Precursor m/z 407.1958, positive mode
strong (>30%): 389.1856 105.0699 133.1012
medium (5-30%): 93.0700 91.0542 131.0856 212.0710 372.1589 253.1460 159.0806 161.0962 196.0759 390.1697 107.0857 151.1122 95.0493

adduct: [M+H]+
neutral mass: 406.1893
candidate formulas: C10H29ClFN10O2P (0.0 ppm), C20H30F3O3P (+0.1 ppm), C16H27F5N2O4 (-1.4 ppm), C24H26N2O4 (-1.8 ppm), C22H25F3N2O2 (+4.2 ppm); 52 CHNOPSFCl formulas within 5 ppm
formula: C24H26N2O4
smiles: NC(=O)c1cccc(Oc2ccc(NC(=O)C34CC5CC(CC(O)(C5)C3)C4)cc2)c1
instrument: Orbitrap ID-X, MSn scans merged into one pseudo-MS2
collision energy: stepped or merged NCE 15/20/40/60
